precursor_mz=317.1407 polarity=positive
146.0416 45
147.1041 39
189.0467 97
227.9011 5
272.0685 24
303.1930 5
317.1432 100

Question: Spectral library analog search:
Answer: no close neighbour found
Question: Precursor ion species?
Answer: [M+H]+
Question: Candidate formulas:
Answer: C16H17FN4O2 (-0.4 ppm), C13H21ClF4N2 (+1.5 ppm), C19H16N4O (+3.2 ppm), C11H17F5N4O (+3.7 ppm), C15H21FO6 (+3.8 ppm); 46 CHNOPSFCl formulas within 10 ppm
Question: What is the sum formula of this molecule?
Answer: C16H17FN4O2
Question: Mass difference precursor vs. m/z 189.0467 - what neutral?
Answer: C6H12N2O
Question: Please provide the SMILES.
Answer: NC(=O)C1CCCN(C(=O)c2cncn2-c2ccc(F)cc2)C1
Question: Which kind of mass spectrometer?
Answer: Bruker timsTOF Pro 2
Question: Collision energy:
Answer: 20/40/60 eV combined
Question: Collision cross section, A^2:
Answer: 163.9
